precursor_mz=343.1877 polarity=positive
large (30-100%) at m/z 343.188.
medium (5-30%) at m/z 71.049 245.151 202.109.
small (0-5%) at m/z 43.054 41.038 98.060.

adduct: [M+H]+
candidate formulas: C17H22N6O2 (0.0 ppm), C19H25F3O2 (-0.7 ppm), C17H30N2OS2 (+1.4 ppm), C22H24F2O (+2.6 ppm), C15H27N4O3P (-4.8 ppm); 22 CHNOPSFCl formulas within 5 ppm
formula: C17H22N6O2
precursor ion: C17H23N6O2+
fragments: 245.151 C12H17N6+, 202.109 C10H12N5+, 71.049 C4H7O+
groups: amide; piperazine; pyrazole; pyrimidine
smiles: Cc1cnn(-c2cc(N3CCN(C(=O)C4CCCO4)CC3)ncn2)c1
instrument: Orbitrap ID-X
collision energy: NCE 20/45/60 merged
